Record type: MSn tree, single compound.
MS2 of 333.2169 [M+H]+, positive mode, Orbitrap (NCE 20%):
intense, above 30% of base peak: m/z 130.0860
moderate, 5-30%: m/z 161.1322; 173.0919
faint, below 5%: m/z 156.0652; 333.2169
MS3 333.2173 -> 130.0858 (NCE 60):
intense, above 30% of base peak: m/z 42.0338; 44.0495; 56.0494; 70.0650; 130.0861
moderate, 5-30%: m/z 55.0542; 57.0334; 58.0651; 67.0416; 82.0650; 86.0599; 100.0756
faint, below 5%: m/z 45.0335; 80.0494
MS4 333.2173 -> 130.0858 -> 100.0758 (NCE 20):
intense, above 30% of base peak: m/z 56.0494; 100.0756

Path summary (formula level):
C19H29N2O3+ -(C13H17NO)-> C6H12NO2+ -(CH2O)-> C5H10NO+
State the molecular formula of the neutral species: C19H28N2O3. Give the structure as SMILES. O1C2COCC1CN(C(=O)NC(CC)c1ccc(C(C)C)cc1)C2.
